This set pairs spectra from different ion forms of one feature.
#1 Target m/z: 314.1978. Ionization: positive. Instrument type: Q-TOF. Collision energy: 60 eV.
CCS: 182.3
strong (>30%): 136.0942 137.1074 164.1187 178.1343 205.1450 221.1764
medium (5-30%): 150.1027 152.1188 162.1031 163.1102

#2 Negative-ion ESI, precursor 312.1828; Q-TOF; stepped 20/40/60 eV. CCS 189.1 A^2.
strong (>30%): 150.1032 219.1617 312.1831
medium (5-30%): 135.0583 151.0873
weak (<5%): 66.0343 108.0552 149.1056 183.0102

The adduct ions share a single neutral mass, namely 313.1905 from 314.1978 as [M+H]+, 313.1901 from 312.1828 as [M-H]-.
- Predicted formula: C17H23N5O
- Which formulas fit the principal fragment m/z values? from the [M+H]+ precursor, 221.1764 C12H21N4+, 205.1450 C11H17N4+, 178.1343 C10H16N3+, 164.1187 C9H14N3+, 137.1074 C8H13N2+
- Which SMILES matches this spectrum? Cc1cc(N2CCN(C(=O)c3ccc[nH]3)CC2)nc(C(C)C)n1
- Chemical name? 4-methyl-2-(propan-2-yl)-6-[4-(1H-pyrrole-2-carbonyl)piperazin-1-yl]pyrimidine
